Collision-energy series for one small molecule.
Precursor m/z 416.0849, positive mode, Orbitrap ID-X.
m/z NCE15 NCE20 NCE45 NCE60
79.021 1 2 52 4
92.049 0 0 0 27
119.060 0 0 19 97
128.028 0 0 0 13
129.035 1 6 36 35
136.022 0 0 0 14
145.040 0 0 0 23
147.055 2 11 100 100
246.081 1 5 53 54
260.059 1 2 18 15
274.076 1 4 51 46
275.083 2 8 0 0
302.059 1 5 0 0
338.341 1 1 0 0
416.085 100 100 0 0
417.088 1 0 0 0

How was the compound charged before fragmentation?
[M+H]+
From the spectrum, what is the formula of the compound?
C18H17N5O3S2
What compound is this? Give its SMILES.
c1cccc(S(=O)(=O)Nc2cc(-c3nn4c(CC)nnc4s3)ccc2OC)c1
